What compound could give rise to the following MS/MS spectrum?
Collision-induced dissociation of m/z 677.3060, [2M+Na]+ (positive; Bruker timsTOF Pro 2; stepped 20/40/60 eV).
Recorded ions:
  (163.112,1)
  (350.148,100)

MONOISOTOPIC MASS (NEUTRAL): 327.1583
Looking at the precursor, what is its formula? C36H42N6NaO6+
Exercise: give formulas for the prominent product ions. 350.148 C18H21N3NaO3+
What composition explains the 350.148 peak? C18H21N3NaO3+
So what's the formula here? C18H21N3O3
Index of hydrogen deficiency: 10
Functional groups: amide; methoxy; benzene ring; pyridine
What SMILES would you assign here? c1(C(=O)NC(c2ccc(OC)cc2)C(C)C)ccc(C(N)=O)cn1
Proper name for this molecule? N2-[1-(4-methoxyphenyl)-2-methylpropyl]pyridine-2,5-dicarboxamide
